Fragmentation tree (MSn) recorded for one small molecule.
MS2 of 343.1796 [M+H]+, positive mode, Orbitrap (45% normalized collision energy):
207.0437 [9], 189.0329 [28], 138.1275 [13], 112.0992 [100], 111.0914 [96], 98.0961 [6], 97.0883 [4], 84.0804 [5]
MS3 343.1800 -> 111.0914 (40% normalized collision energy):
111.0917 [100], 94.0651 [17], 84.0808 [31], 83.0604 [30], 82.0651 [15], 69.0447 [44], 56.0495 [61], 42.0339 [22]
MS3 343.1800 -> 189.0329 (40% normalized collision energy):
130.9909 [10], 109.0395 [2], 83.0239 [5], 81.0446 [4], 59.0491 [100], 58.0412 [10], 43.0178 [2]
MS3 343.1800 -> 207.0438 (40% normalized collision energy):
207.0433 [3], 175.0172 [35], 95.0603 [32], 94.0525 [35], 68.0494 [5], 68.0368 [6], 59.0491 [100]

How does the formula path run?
C15H27N4O3S+ -(C9H16N2O3S)-> C6H11N2+
C15H27N4O3S+ -(C9H18N2)-> C6H9N2O3S+
Formula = C15H26N4O3S
Smiles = c1c(S(=O)(=O)N2CC(N3CCCC3)CC2C)cnn1CCOC
